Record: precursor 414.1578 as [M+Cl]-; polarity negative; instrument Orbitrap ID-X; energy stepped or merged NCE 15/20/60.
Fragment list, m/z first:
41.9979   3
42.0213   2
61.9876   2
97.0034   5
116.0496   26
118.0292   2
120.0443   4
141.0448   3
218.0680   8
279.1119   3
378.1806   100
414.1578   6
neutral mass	379.1896
neutral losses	ClH (hydrogen chloride) to 378.1806
formula	C22H25N3O3
smiles	N(C(=O)c1cc2ccccc2[nH]1)C(C(=O)NCc1ccc(OC)cc1)C(C)C
name	EiM08-08769
